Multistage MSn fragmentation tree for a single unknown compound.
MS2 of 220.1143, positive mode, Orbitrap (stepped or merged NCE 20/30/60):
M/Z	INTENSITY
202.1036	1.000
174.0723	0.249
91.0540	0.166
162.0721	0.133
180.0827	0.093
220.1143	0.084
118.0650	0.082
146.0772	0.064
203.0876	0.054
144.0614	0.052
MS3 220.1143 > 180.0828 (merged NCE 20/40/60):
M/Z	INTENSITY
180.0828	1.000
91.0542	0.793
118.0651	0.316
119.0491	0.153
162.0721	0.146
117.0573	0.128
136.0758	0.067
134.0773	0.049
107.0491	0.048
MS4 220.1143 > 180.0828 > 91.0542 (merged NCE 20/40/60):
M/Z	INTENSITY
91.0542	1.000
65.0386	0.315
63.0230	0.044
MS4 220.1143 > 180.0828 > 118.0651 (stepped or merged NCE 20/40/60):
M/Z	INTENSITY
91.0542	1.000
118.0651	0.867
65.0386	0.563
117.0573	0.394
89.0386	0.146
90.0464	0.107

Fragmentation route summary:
C11H15BNO3+ -(C3H4)-> C8H11BNO3+ -(CH4BNO3)-> C7H7+
C11H15BNO3+ -(C3H4)-> C8H11BNO3+ -(BH3O3)-> C8H8N+
Q: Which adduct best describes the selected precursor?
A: [M+H-H2O]+
Q: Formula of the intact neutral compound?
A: C11H16BNO4
Q: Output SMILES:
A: NCC1OB(O)c2c(OCCCO)cccc21
Q: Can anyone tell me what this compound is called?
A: Epetraborole
